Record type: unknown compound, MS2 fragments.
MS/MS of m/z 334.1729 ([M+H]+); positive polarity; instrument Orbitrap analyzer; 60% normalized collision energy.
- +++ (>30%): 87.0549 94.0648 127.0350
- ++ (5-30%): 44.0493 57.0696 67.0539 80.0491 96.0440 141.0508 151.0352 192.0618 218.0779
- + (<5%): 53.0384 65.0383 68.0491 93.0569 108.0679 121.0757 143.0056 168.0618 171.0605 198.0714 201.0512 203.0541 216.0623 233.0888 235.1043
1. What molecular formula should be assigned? C18H21F2N3O
2. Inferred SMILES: CC(C)(C)NC(=O)N1CCn2cccc2C1c1ccc(F)c(F)c1
